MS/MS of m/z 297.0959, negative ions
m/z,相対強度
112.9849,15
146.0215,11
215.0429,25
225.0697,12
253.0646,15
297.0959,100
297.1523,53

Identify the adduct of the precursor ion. [M-H]-. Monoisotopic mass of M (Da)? 298.1041. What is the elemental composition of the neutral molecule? C13H13F3N4O. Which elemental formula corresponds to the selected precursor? C13H12F3N4O-. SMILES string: [nH]1nc(C(=O)NC(C)c2ccc(C(F)(F)F)nc2)cc1C. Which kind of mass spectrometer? Orbitrap ID-X. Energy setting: NCE 20%.
